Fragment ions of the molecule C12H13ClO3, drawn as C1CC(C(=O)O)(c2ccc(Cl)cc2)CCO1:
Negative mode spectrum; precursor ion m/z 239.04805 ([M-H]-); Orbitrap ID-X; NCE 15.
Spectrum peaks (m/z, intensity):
126.99514:8 151.03140:2 159.08084:3 179.02629:4 191.07069:4 193.04179:84 195.05743:100 239.04729:4
